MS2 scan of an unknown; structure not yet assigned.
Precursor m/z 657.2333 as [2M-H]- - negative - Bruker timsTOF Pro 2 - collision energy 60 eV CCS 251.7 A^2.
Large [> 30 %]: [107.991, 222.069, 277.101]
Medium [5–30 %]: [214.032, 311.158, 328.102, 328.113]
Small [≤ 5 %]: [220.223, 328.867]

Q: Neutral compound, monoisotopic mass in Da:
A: 329.1198
Q: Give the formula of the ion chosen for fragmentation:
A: C34H37N6O4S2-
Q: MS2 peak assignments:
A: 222.069 C10H12N3OS-, 107.991 C5H2NS-
Q: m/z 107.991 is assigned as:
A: C5H2NS-
Q: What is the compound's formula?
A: C17H19N3O2S
Q: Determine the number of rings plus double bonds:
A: 10
Q: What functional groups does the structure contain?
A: amide, phenol, tertiary amine, nitrile, benzene ring, thiophene
Q: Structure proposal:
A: CN(C)CCN(Cc1cccc(O)c1)C(=O)c1cc(C#N)cs1
